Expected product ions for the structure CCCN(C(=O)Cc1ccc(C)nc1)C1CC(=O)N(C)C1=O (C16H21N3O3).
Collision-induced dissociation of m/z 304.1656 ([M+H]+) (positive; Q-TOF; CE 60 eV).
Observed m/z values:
134.061 46 C8H8NO+
112.040 8 C5H6NO2+
107.073 70 C7H9N+
106.066 100 C7H8N+
92.050 13 C6H6N+
91.042 3 C6H5N+
79.055 16
77.039 32 C6H5+
CCS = 175.5
